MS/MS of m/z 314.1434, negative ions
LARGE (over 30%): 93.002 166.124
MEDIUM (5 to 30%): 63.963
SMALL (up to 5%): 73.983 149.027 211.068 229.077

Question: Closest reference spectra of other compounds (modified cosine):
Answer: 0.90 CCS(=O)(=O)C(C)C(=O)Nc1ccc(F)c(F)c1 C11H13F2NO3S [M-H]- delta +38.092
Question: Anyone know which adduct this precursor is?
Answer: [M-H]-
Question: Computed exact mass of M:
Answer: 315.1504
Question: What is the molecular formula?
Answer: C15H25NO4S
Question: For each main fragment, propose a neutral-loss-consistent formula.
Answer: 211.068 C10H13NO2S-, 166.124 C10H16NO-, 93.002 C2H5O2S-, 63.963 O2S-
Question: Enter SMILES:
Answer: CC(C(=O)NCC1(C2CC2)CC1)S(=O)(=O)C1CCOCC1
Question: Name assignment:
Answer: N-({[1,1'-bi(cyclopropane)]-1-yl}methyl)-2-(oxane-4-sulfonyl)propanamide
Question: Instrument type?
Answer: Bruker timsTOF Pro 2
Question: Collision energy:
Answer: 40 eV
Question: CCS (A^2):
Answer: 177.0
